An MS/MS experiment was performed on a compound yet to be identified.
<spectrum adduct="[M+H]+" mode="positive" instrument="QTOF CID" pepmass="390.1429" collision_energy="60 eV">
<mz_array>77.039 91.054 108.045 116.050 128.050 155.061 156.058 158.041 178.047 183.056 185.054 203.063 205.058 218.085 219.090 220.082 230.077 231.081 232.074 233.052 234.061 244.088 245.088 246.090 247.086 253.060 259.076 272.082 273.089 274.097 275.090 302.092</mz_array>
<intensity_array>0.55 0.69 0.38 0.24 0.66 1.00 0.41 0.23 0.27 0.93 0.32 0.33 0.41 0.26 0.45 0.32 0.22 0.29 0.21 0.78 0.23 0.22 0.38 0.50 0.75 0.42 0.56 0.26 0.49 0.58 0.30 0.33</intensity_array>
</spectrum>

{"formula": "C20H18F3N3O2", "smiles": "CCOc1ccc(NC(=O)c2cnn(-c3ccccc3C)c2C(F)(F)F)cc1"}
